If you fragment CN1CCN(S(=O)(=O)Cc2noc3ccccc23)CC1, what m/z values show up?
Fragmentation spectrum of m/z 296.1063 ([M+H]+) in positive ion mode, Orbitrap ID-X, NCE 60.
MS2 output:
mass: 44.0493 56.0493 58.0649 70.0648 77.0383 95.0489 99.0914 100.0993 101.1071 104.0492 120.0443 150.0549
RelativeIntensity: 3 3 100 5 3 13 5 4 31 6 6 6
ion: [C2H6N+] [C3H6N+] [C3H8N+] [C4H8N+] [C6H5+] - [C5H11N2+] [C5H12N2+] [C5H13N2+] [C7H6N+] [C7H6NO+] -
